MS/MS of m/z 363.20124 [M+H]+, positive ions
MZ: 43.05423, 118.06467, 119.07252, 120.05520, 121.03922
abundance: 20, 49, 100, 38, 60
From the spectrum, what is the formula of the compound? C18H26N4O4. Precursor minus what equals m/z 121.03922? C12H22N2O3. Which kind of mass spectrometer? Orbitrap ID-X. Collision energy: 60% (normalized).
